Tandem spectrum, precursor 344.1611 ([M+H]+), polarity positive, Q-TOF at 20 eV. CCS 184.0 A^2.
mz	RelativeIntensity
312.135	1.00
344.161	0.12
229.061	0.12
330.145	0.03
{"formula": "C18H21N3O4", "fragments": "312.135 C17H18N3O3+, 229.061 C12H9N2O3+", "groups": "ester, amide, methoxy, benzene ring, piperidine, pyrazole", "name": "methyl 5-(4-methoxypiperidine-1-carbonyl)-1-phenyl-1H-pyrazole-3-carboxylate", "smiles": "COC(=O)c1cc(C(=O)N2CCC(OC)CC2)n(-c2ccccc2)n1"}
